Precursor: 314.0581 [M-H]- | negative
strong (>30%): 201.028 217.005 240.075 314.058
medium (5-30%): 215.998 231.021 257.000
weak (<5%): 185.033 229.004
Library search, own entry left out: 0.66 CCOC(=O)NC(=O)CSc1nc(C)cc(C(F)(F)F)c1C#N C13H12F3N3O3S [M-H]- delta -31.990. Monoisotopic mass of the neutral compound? 315.0653. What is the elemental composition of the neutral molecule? C13H12F3N3OS. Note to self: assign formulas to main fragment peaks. 257.000 C10H4F3N2OS-; 231.021 C9H6F3N2S-; 217.005 C8H4F3N2S-; 215.998 C8H3F3N2S-; 185.033 C8H4F3N2-. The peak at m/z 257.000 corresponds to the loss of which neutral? C3H7N. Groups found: amide, nitrile, thioether, pyridine, trifluoromethyl. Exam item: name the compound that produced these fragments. 2-{[3-cyano-6-methyl-4-(trifluoromethyl)pyridin-2-yl]sulfanyl}-N-cyclopropylacetamide. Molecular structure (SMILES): c1(C#N)c(C(F)(F)F)cc(C)nc1SCC(=O)NC1CC1. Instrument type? Bruker timsTOF Pro 2. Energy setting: 20 eV. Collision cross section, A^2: 162.9.
